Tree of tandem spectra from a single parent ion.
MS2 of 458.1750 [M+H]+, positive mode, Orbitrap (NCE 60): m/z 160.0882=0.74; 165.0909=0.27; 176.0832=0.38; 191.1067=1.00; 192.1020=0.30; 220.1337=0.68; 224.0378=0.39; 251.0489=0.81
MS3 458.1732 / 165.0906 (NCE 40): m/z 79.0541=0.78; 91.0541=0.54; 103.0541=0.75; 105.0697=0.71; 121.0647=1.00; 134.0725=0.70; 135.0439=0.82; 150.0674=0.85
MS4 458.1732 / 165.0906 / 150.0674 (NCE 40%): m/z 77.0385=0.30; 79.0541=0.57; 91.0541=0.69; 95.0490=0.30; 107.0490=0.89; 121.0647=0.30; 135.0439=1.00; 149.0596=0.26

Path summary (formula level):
C23H28N3O5S+, minus C13H15N3O3S gives C10H13O2+, minus CH3 gives C9H10O2+
- Proposed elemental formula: C23H27N3O5S
- Which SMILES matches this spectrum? c1c(OC)c(OC)cc2c1C(C)N(Cc1nc3sc(C(=O)OCC)c(C)c3c(=O)[nH]1)CC2
